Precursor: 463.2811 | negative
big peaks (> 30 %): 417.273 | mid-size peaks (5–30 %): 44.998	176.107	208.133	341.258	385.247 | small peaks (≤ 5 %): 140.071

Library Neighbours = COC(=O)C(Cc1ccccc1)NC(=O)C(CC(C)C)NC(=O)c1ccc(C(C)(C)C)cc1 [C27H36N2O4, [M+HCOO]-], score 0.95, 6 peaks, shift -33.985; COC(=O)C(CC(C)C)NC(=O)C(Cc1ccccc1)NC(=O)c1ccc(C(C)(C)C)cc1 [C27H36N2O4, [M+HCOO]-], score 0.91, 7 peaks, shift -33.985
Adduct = [M+HCOO]-
Formula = C24H38N2O4
Smiles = COC(=O)C(CC(C)C)NC(=O)C(CC(C)C)NC(=O)c1ccc(C(C)(C)C)cc1
Instrument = Orbitrap ID-X
Collision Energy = NCE 20%
